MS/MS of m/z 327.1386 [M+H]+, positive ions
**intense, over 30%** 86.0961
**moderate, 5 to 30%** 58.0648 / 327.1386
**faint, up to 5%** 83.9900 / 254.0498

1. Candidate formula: C16H18N6S
2. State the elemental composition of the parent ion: C16H19N6S+
3. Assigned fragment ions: 86.0961 C5H12N+; 58.0648 C3H8N+
4. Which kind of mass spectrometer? Orbitrap ID-X, MSn scans merged into one pseudo-MS2
5. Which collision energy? merged NCE 20/30/40/60
